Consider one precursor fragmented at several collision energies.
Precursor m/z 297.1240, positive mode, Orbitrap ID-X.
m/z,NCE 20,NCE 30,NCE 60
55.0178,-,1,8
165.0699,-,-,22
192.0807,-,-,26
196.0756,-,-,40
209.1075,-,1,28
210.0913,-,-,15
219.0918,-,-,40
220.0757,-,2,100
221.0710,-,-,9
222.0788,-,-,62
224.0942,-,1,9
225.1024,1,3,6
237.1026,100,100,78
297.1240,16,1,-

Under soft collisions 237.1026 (C15H13N2O+) leads; under hard collisions 220.0757 (C15H10NO+) leads.
1. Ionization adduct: [M+H]+
2. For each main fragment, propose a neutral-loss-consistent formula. 237.1026 C15H13N2O+; 222.0788 C14H10N2O+; 220.0757 C15H10NO+; 219.0918 C15H11N2+; 210.0913 C14H12NO+; 209.1075 C14H13N2+; 192.0807 C14H10N+; 165.0699 C13H9+
3. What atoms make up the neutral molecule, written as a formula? C17H16N2O3
4. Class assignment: Indolines
5. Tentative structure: Cc1c[nH]c(C=C2C(=O)Nc3ccccc32)c1CCC(=O)O
